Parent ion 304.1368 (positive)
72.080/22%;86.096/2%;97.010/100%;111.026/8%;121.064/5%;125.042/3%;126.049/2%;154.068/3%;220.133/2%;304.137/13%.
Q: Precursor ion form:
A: [M+H]+
Q: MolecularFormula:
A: C17H21NO2S
Q: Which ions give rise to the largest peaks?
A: 111.026 C6H7S+; 97.010 C5H5S+; 72.080 C4H10N+
Q: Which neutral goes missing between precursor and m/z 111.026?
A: C11H15NO2
Q: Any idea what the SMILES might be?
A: CCCN(Cc1ccsc1)C(=O)C(C)Oc1ccccc1
Q: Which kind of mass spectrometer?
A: Orbitrap ID-X
Q: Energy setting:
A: merged NCE 20/30/60
